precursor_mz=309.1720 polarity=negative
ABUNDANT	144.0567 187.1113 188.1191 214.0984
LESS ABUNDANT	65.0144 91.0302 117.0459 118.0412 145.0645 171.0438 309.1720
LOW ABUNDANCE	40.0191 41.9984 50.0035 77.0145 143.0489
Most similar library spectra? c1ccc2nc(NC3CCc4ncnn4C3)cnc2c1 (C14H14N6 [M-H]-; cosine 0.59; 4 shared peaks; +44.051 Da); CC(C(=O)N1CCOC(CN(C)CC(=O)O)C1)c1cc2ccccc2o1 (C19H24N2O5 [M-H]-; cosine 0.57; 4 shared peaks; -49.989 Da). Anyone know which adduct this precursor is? [M-H]-. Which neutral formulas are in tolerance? C18H22N4O (-0.3 ppm), C8H20F2N10O (+1.0 ppm), C17H26O5 (+4.0 ppm), C11H19FN10 (+4.7 ppm); 12 CHNOPSFCl formulas within 5 ppm. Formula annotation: C18H22N4O. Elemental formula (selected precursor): C18H21N4O-. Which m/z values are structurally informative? 41.9984 = cyanate. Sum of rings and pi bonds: 10. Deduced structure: CC(C)Cc1nc2ccc(NC(=O)C(C)n3cccc3)cc2[nH]1. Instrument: Orbitrap ID-X, MSn scans merged into one pseudo-MS2. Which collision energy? NCE 20/40/60 merged.
